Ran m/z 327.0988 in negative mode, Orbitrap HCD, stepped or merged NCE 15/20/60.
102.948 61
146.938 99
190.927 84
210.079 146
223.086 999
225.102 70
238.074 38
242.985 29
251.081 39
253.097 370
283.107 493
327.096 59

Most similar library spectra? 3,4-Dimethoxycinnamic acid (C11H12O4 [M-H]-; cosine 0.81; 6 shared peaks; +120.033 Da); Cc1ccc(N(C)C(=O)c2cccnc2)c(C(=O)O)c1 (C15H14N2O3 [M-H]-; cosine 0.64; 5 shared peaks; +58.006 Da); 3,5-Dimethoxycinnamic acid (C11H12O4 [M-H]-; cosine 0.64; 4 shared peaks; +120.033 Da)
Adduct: [M-H]-
What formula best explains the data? C17H16N2O5
Name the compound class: Organoheterocyclic compounds > Diazanaphthalenes > Naphthyridines
Which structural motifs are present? carboxylic acid, methoxy, benzene ring, pyridine
Structure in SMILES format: COc1cc2nc(O)c3c(C)nc(C)c(C(=O)O)c3c2cc1OC
